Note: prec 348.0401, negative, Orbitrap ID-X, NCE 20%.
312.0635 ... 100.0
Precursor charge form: [M+Cl]-. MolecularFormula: C10H14F3N3O3S. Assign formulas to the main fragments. 312.0635 C10H13F3N3O3S-. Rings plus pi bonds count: 4. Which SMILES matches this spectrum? O=S(=O)(NCC(F)(F)F)c1cnn(C2CCOCC2)c1.
